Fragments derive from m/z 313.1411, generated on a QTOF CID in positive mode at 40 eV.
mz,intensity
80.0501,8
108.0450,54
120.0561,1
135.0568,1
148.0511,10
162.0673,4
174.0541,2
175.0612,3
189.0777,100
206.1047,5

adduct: [M+H]+
neutral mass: 312.1335
precursor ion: C15H17N6O2+
fragments: 206.1047 C9H12N5O+, 189.0777 C9H9N4O+, 175.0612 C8H7N4O+, 108.0450 C6H6NO+, 80.0501 C5H6N+
formula: C15H16N6O2
rdbe: 11
groups: amide; pyridine; pyrazole
smiles: Cn1cc(-c2nn(C)cc2C(=O)NCc2ccc(O)nc2)cn1
